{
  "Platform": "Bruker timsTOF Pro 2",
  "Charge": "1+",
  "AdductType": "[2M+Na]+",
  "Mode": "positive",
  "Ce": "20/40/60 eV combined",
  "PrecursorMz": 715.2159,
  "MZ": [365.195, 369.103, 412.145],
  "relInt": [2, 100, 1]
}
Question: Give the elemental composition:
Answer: C18H16F2N2O3
